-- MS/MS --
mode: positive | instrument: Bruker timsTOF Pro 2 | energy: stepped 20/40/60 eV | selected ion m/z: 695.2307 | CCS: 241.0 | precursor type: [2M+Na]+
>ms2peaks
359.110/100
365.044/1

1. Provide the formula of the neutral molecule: C16H15F3N4O
